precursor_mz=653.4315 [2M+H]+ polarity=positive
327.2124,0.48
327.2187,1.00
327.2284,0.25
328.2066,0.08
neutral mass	326.2107
formula	C19H26N4O
fragments	327.2187 C19H27N4O+
instrument	Bruker timsTOF Pro 2
collision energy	20 eV
ccs	257.8
